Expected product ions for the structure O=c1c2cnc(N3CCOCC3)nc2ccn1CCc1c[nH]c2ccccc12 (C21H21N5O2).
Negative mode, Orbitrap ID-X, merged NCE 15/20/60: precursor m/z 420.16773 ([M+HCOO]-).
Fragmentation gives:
#Peak m/z|I
44.99764|16
162.03065|5
187.06232|3
201.07800|7
213.07790|5
231.08833|100
374.16151|74
